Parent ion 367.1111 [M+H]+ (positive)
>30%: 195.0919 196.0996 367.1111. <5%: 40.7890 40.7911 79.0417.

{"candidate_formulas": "C20H18N2O3S (0.0 ppm), C28H14O (-1.8 ppm), C13H24ClN4O2PS (-2.2 ppm), C9H21ClF2N6O3S (-3.9 ppm), C10H19N6O7P (-4.0 ppm); 66 CHNOPSFCl formulas within 5 ppm", "formula": "C20H18N2O3S", "fragments": "195.0919 C13H11N2+", "smiles": "O(C)c1ccc(S(=O)(=O)Nc2ccccc2C=Cc2ccncc2)cc1", "instrument": "Orbitrap ID-X", "collision_energy": "NCE 20"}
